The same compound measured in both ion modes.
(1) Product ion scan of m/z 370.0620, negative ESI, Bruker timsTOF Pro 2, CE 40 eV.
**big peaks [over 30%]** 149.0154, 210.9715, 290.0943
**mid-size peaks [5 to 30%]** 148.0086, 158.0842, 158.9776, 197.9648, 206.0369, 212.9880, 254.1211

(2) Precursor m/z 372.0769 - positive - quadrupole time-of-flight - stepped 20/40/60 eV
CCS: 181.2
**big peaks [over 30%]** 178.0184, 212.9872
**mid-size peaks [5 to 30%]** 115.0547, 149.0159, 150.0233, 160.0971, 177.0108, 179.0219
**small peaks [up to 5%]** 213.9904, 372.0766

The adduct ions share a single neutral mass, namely 371.0693 from 370.0620 as [M-H]-, 371.0696 from 372.0769 as [M+H]+.
1. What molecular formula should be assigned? C17H19Cl2NO4
2. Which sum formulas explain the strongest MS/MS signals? from the [M+H]+ precursor, 212.9872 C10H7Cl2O+, 160.0971 C7H14NO3+, 150.0233 C9H7Cl+, 149.0159 C9H6Cl+, 115.0547 C9H7+
3. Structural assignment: O=C(O)CN(C(=O)C1CC1c1ccc(Cl)cc1Cl)C1CCOCC1
